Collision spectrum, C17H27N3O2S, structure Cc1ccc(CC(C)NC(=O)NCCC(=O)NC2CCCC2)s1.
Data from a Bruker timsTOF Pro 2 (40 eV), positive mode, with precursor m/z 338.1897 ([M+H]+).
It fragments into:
intense | 157.135 [C8H17N2O+], 140.108 [C8H14NO+], 86.097 [C5H12N+], 139.058 [C8H11S+], 115.051 [C4H7N2O2+]
moderate | 111.027 [C6H7S+], 183.113 [C9H15N2O2+], 72.045 [C3H6NO+], 128.108 [C7H14NO+], 139.124 [C8H15N2+], 71.061 [C3H7N2+], 69.071 [C5H9+]
CCS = 183.9
